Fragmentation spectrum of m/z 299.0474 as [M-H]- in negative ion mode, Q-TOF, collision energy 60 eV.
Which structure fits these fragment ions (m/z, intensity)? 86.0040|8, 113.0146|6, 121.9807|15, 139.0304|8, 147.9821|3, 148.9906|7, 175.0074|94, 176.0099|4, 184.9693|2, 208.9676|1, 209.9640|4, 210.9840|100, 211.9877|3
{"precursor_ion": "C12H13Cl2N4O-", "formula": "C12H14Cl2N4O", "smiles": "CC(NC(=O)N(C)C)c1nc2cc(Cl)c(Cl)cc2[nH]1"}
